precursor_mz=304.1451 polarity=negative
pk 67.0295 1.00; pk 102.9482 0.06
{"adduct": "[M-H]-", "formula": "C19H19N3O", "smiles": "O=C(NCCCn1ccnc1)c1ccc(-c2ccccc2)cc1", "instrument": "Orbitrap ID-X", "collision_energy": "60% (normalized)"}
